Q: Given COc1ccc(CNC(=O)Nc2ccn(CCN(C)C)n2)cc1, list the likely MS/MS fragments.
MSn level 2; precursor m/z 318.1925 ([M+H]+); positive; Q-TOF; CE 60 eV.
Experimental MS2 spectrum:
mz=72.0824 int=0.04 (C4H10N+)
mz=77.0398 int=0.16 (C6H5+)
mz=78.0474 int=0.14 (C6H6+)
mz=91.0552 int=0.18 (C7H7+)
mz=106.0422 int=0.05
mz=121.0655 int=1.00 (C8H9O+)
Ion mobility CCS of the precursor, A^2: 178.9
